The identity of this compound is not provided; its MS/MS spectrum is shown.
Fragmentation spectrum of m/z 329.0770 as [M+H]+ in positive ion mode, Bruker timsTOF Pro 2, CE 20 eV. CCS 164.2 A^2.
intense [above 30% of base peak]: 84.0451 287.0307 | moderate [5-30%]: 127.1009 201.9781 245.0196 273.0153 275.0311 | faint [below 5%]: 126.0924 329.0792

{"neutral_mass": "328.0693", "precursor_ion": "C14H15F2N2O3S+", "fragments": "287.0307 C11H9F2N2O3S+; 275.0311 C10H9F2N2O3S+; 273.0153 C10H7F2N2O3S+; 245.0196 C9H7F2N2O2S+; 201.9781 C7H2F2NO2S+; 127.1009 C7H13NO+; 126.0924 C7H12NO+; 84.0451 C4H6NO+", "formula": "C14H14F2N2O3S", "rdbe": "8", "groups": "nitrile, sulfonamide, benzene ring, morpholine, aryl fluoride", "smiles": "c1c(C#N)cc(F)c(S(=O)(=O)N2CCOC(C3CC3)C2)c1F"}
